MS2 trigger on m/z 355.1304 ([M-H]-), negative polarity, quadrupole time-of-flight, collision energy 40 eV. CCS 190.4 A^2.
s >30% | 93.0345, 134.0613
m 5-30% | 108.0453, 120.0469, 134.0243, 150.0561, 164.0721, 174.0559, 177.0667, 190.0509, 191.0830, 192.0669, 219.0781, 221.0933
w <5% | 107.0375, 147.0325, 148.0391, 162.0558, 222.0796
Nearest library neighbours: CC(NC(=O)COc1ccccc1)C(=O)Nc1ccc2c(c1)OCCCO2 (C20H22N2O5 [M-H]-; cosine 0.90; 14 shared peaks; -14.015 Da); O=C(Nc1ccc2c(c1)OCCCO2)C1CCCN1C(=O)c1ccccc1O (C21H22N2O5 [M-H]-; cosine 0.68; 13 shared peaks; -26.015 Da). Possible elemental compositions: C19H20N2O5 (+1.3 ppm), C16H24ClF3O3 (+3.0 ppm), C23H20N2S (+8.3 ppm), C15H30FO2PS2 (-9.0 ppm), C22H22F2S (-9.4 ppm); 83 CHNOPSFCl formulas within 10 ppm. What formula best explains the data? C19H20N2O5. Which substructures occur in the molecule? amide; benzene ring. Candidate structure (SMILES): C(=O)(COc1ccccc1)NCC(=O)Nc1ccc2c(c1)OCCCO2.
